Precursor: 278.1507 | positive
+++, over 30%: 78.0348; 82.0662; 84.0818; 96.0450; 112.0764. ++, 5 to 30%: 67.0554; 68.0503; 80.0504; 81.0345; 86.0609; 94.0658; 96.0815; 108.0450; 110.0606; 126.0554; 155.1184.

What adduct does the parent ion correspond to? [M+H]+
What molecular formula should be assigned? C14H19N3O3
Exercise: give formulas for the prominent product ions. 112.0764 C6H10NO+; 96.0450 C5H6NO+; 84.0818 C5H10N+; 82.0662 C5H8N+; 78.0348 C5H4N+
How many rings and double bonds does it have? 7
Tentative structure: CNC(=O)C1CCCN(C(=O)COc2cccnc2)C1
Proper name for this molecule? N-methyl-1-[2-(pyridin-3-yloxy)acetyl]piperidine-3-carboxamide
MS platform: Bruker timsTOF Pro 2
Collision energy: 60 eV
CCS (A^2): 162.1
